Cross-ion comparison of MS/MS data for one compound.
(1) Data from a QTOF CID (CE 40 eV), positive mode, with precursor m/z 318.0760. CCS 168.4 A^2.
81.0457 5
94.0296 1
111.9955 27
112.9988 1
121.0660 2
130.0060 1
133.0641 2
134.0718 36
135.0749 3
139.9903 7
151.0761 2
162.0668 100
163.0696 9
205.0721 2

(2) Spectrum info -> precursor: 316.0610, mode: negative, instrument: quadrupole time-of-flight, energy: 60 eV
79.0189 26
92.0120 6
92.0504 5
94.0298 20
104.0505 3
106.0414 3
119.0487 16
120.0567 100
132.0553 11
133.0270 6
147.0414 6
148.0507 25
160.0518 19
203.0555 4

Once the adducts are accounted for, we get 317.0687 from 318.0760 as [M+H]+; 317.0683 from 316.0610 as [M-H]-.
Formula: C14H12ClN5O2
Fragments: from the [M+H]+ precursor, 162.0668 C8H8N3O+; 139.9903 C6H3ClNO+; 134.0718 C7H8N3+; 111.9955 C5H3ClN+; 81.0457 C4H5N2+
Smiles: O=C(NCCc1nnc(-c2ccco2)[nH]1)c1ncccc1Cl
